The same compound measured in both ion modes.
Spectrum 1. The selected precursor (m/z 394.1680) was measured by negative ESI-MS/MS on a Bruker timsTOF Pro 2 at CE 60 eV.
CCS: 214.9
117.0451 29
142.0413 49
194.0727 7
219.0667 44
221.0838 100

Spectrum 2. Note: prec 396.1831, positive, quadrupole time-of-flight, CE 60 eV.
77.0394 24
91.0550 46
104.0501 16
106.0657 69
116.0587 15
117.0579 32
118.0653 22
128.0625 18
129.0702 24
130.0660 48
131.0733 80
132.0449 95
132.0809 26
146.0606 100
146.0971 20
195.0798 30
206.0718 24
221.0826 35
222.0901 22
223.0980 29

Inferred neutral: 395.1753 from 394.1680 as [M-H]-, 395.1758 from 396.1831 as [M+H]+
Q: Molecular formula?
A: C24H21N5O
Q: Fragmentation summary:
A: from the [M+H]+ precursor, 146.0606 C9H8NO+; 132.0449 C8H6NO+; 131.0733 C9H9N+; 130.0660 C9H8N+; 106.0657 C7H8N+
Q: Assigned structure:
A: O=C(Nc1cccc(CNc2nc(-c3ccncc3)nc3ccccc23)c1)C1CC1
